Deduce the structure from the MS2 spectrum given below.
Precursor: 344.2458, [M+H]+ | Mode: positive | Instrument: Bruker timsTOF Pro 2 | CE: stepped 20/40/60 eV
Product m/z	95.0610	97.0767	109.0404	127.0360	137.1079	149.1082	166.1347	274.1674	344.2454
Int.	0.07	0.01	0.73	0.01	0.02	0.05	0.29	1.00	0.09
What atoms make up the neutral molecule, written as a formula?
C19H29N5O
What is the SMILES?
CCC(CC)n1nc(C)cc1C(=O)N1CCC(Cc2cnn(C)c2)C1
